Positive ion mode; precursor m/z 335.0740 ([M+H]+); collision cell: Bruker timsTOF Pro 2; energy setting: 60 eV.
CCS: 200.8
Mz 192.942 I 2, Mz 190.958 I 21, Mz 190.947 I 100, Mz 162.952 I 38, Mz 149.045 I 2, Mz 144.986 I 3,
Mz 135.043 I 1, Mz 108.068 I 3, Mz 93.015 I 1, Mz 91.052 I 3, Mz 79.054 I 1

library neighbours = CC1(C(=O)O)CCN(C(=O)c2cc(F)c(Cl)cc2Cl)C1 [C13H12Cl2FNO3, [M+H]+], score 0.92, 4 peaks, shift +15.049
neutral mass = 334.0651
formula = C14H17Cl2FN2O2
fragments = 190.947 C7H2Cl2FO+; 162.952 C6H2Cl2F+
smiles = NCCC1(O)CCN(C(=O)c2cc(F)c(Cl)cc2Cl)CC1
